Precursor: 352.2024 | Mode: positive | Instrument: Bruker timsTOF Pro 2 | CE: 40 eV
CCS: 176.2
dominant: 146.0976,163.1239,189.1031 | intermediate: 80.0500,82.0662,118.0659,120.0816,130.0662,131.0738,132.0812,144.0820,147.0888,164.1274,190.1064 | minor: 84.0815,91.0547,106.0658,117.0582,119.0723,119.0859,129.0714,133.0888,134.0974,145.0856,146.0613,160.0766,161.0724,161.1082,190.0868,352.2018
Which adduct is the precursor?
[M+H]+
What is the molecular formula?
C21H25N3O2
Structure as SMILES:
O=C(NCC1CCOc2ccccc21)N1CCC(c2ccncc2)CC1
